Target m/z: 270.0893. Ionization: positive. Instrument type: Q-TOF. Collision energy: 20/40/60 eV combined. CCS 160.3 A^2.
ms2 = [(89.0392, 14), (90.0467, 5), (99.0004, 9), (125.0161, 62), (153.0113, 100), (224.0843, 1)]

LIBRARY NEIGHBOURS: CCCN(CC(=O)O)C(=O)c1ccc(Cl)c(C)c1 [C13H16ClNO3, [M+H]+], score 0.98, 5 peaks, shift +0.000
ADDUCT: [M+H]+
CANDIDATE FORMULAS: C13H16ClNO3 (+0.6 ppm), C12H8FN7 (-1.9 ppm), C9H17FNO5P (-3.0 ppm), C11H12FN3O4 (+3.1 ppm), C6H13ClFN7O2 (+6.3 ppm); 24 CHNOPSFCl formulas within 10 ppm
FORMULA: C13H16ClNO3
FRAGMENTS: 153.0113 C8H6ClO+; 125.0161 C7H6Cl+; 90.0467 C7H6+; 89.0392 C7H5+
SMILES: Cc1c(Cl)cccc1C(=O)NC(C(=O)O)C(C)C
